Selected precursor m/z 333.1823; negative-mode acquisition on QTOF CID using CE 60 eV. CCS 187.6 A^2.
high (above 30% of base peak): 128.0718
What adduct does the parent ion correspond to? [M-H]-. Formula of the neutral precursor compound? C18H26N2O4. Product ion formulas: 128.0718 C6H10NO2-. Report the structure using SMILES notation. c1(OCCNC(=O)N2CCCC(C(=O)O)C2)ccccc1C(C)C. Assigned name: (3S)-1-({2-[2-(propan-2-yl)phenoxy]ethyl}carbamoyl)piperidine-3-carboxylic acid.
